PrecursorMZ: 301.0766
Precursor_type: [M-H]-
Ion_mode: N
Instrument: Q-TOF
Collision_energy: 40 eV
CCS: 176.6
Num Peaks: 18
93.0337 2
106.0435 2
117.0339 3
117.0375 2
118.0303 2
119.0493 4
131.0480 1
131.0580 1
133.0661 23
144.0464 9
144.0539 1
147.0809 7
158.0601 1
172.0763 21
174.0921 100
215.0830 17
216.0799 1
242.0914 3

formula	C14H14N4O2S
smiles	c1(C(C)N(C)C(=O)Nc2nncs2)cc2ccccc2o1
